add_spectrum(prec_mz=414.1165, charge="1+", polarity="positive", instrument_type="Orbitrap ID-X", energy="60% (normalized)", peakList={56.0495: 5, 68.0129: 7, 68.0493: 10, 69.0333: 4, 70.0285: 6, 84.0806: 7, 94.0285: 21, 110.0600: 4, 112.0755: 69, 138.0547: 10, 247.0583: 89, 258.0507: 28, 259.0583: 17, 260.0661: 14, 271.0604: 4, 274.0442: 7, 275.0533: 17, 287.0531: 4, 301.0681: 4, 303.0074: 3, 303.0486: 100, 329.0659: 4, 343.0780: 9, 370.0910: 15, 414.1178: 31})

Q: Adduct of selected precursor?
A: [M+H]+
Q: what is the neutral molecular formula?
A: C25H19NO3S
Q: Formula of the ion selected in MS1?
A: C25H20NO3S+
Q: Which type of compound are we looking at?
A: Organoheterocyclic compounds > Benzothiophenes > Dibenzothiophenes
Q: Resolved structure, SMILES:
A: c1ccc(-c2cccc3c(=O)cc(N4CCOCC4)oc23)c2sc3ccccc3c12
